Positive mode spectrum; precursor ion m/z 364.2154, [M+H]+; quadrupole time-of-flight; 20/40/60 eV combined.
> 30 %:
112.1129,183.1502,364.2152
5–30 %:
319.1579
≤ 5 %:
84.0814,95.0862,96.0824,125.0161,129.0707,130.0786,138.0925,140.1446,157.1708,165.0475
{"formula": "C20H30ClN3O", "smiles": "CN(C)CCC1CCN(C(=O)NC2CC(c3ccccc3Cl)C2)CC1"}
